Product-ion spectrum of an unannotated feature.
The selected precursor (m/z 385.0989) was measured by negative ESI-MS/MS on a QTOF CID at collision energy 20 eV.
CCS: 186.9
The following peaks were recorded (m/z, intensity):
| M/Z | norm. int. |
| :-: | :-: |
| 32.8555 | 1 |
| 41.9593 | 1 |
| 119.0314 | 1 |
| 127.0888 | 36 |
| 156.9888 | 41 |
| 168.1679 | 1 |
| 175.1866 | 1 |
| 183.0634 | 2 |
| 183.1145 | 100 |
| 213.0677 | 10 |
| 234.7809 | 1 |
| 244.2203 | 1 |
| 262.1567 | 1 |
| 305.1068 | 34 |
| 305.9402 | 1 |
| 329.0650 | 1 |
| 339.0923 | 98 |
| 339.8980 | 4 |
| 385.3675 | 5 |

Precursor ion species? [M+HCOO]-. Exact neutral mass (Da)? 340.1012. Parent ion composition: C17H22ClN2O4S-. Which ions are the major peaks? 339.0923 C16H20ClN2O2S-, 183.1145 C9H15N2O2-, 156.9888 C7H6ClS-, 127.0888 C6H11N2O-. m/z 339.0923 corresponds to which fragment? C16H20ClN2O2S-. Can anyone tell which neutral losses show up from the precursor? CH2O2 (formic acid from the adduct) to 339.0923. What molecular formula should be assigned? C16H21ClN2O2S. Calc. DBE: 7. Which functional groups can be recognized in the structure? amide; thioether; benzene ring; piperidine; aryl chloride. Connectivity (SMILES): CC(SCc1cccc(Cl)c1)C(=O)N1CCCC(C(N)=O)C1. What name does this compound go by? 1-(2-{[(3-chlorophenyl)methyl]sulfanyl}propanoyl)piperidine-3-carboxamide.
